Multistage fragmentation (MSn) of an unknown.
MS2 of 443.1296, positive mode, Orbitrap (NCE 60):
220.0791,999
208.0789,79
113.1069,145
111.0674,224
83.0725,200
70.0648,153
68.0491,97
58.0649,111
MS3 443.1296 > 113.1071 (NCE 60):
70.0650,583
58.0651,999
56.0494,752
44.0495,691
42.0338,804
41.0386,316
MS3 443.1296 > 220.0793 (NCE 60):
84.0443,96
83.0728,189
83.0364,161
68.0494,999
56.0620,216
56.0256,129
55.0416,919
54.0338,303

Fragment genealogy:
C22H24ClN4O2S+ -(C16H11ClN2O2S)-> C6H13N2+
C22H24ClN4O2S+ -(C10H10ClN3O)-> C12H14NOS+
Adduct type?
[M+H]+
Give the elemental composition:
C22H23ClN4O2S
Structure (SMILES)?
O=C(CSc1ccccc1)N1CCCN(Cc2nc(-c3ccc(Cl)cc3)no2)CC1
Which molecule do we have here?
1-(4-{[3-(4-CHLOROPHENYL)-1,2,4-OXADIAZOL-5-YL]METHYL}-1,4-DIAZEPAN-1-YL)-2-(PHENYLSULFANYL)ETHAN-1-ONE
